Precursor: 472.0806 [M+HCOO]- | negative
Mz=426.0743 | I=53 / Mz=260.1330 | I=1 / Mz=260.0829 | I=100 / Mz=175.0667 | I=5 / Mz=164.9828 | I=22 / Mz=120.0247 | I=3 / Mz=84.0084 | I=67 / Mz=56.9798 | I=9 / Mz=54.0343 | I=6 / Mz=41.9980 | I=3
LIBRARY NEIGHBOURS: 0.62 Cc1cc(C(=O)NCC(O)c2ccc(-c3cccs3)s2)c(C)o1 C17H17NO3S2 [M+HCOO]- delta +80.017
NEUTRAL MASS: 427.0824
FORMULA: C21H18FN3O2S2
FRAGMENTS: 426.0743 C21H17FN3O2S2-; 84.0084 C3H2NO2-; 41.9980 CNO-
GROUPS: amide; alcohol; benzene ring; thiophene; pyrazole; aryl fluoride
NAME: N-(2-{[2,2'-bithiophene]-5-yl}-2-hydroxyethyl)-3-(4-fluorophenyl)-1-methyl-1H-pyrazole-5-carboxamide
SMILES: Cn1nc(-c2ccc(F)cc2)cc1C(=O)NCC(O)c1ccc(-c2cccs2)s1
INSTRUMENT: Orbitrap ID-X
COLLISION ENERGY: NCE 15/20/60 merged
